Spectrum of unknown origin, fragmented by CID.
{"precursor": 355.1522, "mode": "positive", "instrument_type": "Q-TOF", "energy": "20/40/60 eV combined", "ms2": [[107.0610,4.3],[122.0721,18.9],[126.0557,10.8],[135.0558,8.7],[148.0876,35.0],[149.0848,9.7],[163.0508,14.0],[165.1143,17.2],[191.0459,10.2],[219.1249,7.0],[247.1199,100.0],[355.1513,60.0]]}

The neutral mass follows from [M+H]+ as 355.1522 - 1.0073 = 354.1449 Da.
Got 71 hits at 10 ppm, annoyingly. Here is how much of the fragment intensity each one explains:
C14H19FN6O4 -0.7 ppm, 100%
C15H23N4O4P -2.2 ppm, 100%
C17H18N6O3 +2.5 ppm, 100%
C16H23ClN4O3 -2.7 ppm, 100%
C12H19ClN10O +4.9 ppm, 100%
Fragment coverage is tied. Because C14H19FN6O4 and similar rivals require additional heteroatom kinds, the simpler C17H18N6O3 is chosen (+2.5 ppm; RDBE 12).
Formulas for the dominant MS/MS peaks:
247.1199 C12H15N4O2+, loss of C5H4N2O
191.0459 C9H7N2O3+, loss of C8H12N4
165.1143 C8H13N4+, loss of C9H6N2O3
163.0508 C8H7N2O2+, loss of C9H12N4O
148.0876 C8H10N3+, loss of C9H9N3O3
135.0558 C7H7N2O+, loss of C10H12N4O2
122.0721 C6H8N3+, loss of C11H11N3O3
Candidate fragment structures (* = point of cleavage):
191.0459 *C(=O)CCc1nc(-c2ccoc2)no1
165.1143 *N1CCN(c2cnccn2)CC1
163.0508 *CCc1nc(-c2ccoc2)no1
148.0876 *CCN(CC*)c1cnccn1
Result: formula C17H18N6O3, SMILES O=C(CCc1nc(-c2ccoc2)no1)N1CCN(c2cnccn2)CC1
